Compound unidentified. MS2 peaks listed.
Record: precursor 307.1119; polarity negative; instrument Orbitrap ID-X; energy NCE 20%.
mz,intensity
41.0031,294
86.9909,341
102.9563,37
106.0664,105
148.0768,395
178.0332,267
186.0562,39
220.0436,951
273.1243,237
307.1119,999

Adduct [M-H]- -> M = 307.1119 + 1.0073 = 308.1192 Da
A 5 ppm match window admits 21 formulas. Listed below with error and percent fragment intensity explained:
C15H20N2O3S -0.9 ppm, 99%
C9H21N6O2PS +2.4 ppm, 90%
C8H17FN8O2S +4.1 ppm, 90%
best_formula=C15H20N2O3S ppm_error=-0.9 rdbe=7
Candidate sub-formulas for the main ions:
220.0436 C11H10NO2S-, loss of morpholine (C4H9NO)
178.0332 C9H8NOS-, loss of C6H11NO2
148.0768 C9H10NO-, loss of C6H9NO2S
106.0664 C7H8N-, loss of C8H11NO3S
86.9909 C3H3OS-, loss of C12H16N2O2
41.0031 C2HO-, loss of C13H18N2O2S
Compound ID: N-(4-methylphenyl)-2-{[2-(4-morpholinyl)-2-oxoethyl]sulfanyl}acetamide; molecular formula C15H20N2O3S; SMILES O1CCN(C(=O)CSCC(=O)Nc2ccc(C)cc2)CC1
